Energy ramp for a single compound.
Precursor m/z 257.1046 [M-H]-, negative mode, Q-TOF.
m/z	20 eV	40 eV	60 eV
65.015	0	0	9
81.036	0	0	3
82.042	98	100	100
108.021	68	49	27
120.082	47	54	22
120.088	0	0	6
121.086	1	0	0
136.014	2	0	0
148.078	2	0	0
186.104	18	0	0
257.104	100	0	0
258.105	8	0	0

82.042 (C3H4N3-) becomes the base peak at high energy, while 257.104 (C13H13N4O2-) holds that role at low energy.
Fragments: 120.082 C8H10N-, 108.021 C4H2N3O-, 82.042 C3H4N3-
Formula: C13H14N4O2
Smiles: CCc1ccc(NC(=O)C(=O)Nc2cc[nH]n2)cc1
Name: N'-(4-ethylphenyl)-N-(1H-pyrazol-3-yl)ethanediamide
